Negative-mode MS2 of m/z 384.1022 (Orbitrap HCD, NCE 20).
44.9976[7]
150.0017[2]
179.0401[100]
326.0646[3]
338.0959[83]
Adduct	[M+HCOO]-
Formula	C18H17N3O2S
Smiles	CCC(=O)Nc1ccc(SCc2nnc(-c3ccccc3)o2)cc1
Name	N-(4-{[(5-PHENYL-1,3,4-OXADIAZOL-2-YL)METHYL]SULFANYL}PHENYL)PROPANAMIDE
